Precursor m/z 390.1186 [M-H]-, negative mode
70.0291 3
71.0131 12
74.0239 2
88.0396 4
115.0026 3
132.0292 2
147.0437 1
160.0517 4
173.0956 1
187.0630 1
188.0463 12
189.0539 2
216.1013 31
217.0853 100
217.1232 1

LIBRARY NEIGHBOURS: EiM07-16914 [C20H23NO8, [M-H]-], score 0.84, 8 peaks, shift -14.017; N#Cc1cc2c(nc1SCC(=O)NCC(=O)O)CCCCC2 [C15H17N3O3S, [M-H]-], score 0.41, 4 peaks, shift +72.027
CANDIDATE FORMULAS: C17H27Cl2N3OS (+1.8 ppm), C12H18FN7O7 (+1.8 ppm), C19H21NO8 (-2.1 ppm), C15H32Cl2NO2PS (-2.5 ppm); 64 CHNOPSFCl formulas within 5 ppm
FORMULA: C19H21NO8
GROUPS: carboxylic acid, amide, benzene ring
SMILES: c1(C)c(OCC(=O)NC(CC(=O)O)C(=O)O)ccc2c(CCC)cc(=O)oc12
NAME: EiM07-16913
INSTRUMENT: Orbitrap ID-X
COLLISION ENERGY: NCE 60%
